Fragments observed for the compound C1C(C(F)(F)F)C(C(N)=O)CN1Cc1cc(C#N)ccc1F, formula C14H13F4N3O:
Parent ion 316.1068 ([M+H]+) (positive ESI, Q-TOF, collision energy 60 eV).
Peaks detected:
83.029	4
89.020	4
107.029	63
108.028	13
109.026	3
134.040	100
